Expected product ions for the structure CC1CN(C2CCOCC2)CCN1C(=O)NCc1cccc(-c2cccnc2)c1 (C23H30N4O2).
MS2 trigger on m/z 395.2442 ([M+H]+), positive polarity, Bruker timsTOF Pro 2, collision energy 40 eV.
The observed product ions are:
101.108:9[C5H13N2+] 113.108:12[C6H13N2+] 168.081:2[C12H10N+] 185.166:100[C10H21N2O+]
